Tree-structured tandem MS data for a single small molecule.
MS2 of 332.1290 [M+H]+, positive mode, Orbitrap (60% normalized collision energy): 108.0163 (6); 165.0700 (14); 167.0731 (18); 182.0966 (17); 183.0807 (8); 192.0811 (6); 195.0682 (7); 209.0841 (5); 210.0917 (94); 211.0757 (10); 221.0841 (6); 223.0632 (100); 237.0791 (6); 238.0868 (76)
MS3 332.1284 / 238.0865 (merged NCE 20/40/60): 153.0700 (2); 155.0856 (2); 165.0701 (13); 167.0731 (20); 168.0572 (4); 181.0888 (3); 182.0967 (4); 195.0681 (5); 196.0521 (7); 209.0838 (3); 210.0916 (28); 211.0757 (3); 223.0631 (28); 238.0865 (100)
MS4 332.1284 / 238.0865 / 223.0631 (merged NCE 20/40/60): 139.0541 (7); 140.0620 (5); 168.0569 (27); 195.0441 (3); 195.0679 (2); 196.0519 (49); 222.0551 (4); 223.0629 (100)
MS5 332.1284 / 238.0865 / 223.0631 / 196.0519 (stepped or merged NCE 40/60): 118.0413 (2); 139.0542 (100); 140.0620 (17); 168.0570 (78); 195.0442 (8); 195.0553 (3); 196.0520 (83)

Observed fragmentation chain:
C21H18NO3+, minus C6H6O gives C15H12NO2+, minus CH3 gives C14H9NO2+, minus CHN gives C13H8O2+
Identify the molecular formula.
C21H17NO3
Enter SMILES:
c1(O)ccc(C2(c3ccc(O)cc3)C(=O)Nc3c(C)cccc32)cc1
Molecule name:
BHPI
